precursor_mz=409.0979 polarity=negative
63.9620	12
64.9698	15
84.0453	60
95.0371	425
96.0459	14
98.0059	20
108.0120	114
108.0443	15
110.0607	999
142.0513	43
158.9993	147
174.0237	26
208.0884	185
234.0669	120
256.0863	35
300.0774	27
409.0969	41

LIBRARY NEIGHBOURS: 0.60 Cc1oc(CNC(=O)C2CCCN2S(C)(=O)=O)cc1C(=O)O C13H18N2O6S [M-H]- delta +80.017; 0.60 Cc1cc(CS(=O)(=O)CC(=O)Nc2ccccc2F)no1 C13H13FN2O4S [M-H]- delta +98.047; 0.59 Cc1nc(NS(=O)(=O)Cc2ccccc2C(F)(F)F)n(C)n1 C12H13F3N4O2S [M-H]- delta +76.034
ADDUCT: [M-H]-
CANDIDATE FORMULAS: C20H18N4O4S (+0.7 ppm), C18H15FN8OS (-5.3 ppm), C20H18F4N2OS (-5.9 ppm), C10H21F2N4O9P (+9.2 ppm), C23H12F2N6 (-9.7 ppm); 223 CHNOPSFCl formulas within 10 ppm
FORMULA: C20H18N4O4S
SMILES: c1(S(=O)(=O)N(C)C)ccc(C(=O)Nc2nc3ccccc3n2-c2ccccc2)o1
NAME: 5-(dimethylsulfamoyl)-N-(1-phenyl-1H-1,3-benzodiazol-2-yl)furan-2-carboxamide
INSTRUMENT: Bruker timsTOF Pro 2
COLLISION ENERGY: 40 eV
CCS: 192.9
